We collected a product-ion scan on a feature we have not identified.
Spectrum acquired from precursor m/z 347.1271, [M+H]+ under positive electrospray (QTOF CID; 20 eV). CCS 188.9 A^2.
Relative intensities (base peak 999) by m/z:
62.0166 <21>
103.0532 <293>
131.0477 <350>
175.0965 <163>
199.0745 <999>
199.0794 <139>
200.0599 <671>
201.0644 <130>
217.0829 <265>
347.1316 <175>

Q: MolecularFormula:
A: C17H19ClN4O2
Q: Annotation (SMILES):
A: Cc1c(Cl)c(C(=O)N2CCNC(=O)CC2c2ccccc2)nn1C
